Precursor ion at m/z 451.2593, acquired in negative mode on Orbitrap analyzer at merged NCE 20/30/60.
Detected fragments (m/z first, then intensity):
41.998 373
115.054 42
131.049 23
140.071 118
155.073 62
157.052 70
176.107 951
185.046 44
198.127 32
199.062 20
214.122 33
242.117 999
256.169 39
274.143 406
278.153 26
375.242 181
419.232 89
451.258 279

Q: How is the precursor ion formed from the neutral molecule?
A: [M-H]-
Q: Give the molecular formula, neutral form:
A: C27H36N2O4
Q: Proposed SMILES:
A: COC(=O)C(CC(C)C)NC(=O)C(Cc1ccccc1)NC(=O)c1ccc(C(C)(C)C)cc1
